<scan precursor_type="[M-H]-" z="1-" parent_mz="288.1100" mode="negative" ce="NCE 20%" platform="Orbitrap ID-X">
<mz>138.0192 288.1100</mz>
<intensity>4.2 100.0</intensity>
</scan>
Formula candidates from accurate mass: C13H15N5O3 (-0.7 ppm), C13H23NO2S2 (+0.9 ppm), C9H19F3N3O2P (+2.0 ppm), C8H18F3N5OS (-3.9 ppm); 14 CHNOPSFCl formulas within 5 ppm
What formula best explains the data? C13H15N5O3
Which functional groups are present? amide, pyridine, morpholine
Proposed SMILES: Cn1ncnc1C1COCCN1C(=O)c1ccc(=O)[nH]c1
